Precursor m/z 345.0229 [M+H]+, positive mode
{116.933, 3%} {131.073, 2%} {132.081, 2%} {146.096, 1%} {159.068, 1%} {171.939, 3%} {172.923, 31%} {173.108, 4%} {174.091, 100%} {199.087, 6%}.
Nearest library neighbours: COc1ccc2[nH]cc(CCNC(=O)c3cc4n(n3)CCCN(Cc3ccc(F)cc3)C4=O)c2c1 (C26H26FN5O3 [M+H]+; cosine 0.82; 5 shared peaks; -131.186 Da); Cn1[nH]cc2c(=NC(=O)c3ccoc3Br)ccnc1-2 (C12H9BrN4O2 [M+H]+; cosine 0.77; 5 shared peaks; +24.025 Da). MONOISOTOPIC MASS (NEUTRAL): 344.0160. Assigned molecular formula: C16H13BrN2O2. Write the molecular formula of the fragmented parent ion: C16H14BrN2O2+. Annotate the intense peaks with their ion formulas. 199.087 C12H11N2O+; 173.108 C11H13N2+; 172.923 C5H2BrO2+; 171.939 C5H3BrNO+. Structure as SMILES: Cc1ccc2nc(C)cc(NC(=O)c3ccc(Br)o3)c2c1. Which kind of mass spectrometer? Orbitrap ID-X. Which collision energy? NCE 60%.
